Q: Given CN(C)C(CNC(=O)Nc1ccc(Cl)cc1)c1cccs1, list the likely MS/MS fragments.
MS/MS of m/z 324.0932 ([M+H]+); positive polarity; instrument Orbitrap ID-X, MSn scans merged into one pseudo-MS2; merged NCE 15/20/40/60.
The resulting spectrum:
Strong: 126.037 [C6H8NS+] | Medium: 65.039,93.057 [C6H7N+],97.011 [C5H5S+],99.026 [C5H7S+],279.036 [C13H12ClN2OS+] | Weak: 67.042 [C4H5N+],82.065
